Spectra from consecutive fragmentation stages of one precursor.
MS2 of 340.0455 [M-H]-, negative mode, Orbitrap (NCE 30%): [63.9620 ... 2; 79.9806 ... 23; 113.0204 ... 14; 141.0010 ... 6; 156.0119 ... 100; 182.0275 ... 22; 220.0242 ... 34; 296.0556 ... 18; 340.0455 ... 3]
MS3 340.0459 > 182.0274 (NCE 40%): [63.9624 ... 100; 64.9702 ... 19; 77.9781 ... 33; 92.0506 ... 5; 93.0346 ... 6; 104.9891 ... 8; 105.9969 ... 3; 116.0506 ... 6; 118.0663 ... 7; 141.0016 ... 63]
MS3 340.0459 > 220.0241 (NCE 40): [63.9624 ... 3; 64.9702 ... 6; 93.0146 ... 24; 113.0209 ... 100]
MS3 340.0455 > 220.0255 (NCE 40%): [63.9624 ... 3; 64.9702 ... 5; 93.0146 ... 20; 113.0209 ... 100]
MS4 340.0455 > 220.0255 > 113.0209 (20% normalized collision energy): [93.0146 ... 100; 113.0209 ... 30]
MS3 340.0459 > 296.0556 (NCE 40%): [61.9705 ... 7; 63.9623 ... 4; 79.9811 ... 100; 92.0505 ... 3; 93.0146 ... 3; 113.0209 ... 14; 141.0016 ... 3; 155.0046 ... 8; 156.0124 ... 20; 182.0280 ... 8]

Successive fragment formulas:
C15H12F2NO4S- -(C7H4O2)-> C8H8F2NO2S- -(C2H5NO2S)-> C6H3F2-
C15H12F2NO4S- -(CO2)-> C14H12F2NO2S-
Question: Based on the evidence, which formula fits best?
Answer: C15H13F2NO4S
Question: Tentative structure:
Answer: C(C)(NS(=O)(=O)c1cccc(C(=O)O)c1)c1cc(F)ccc1F
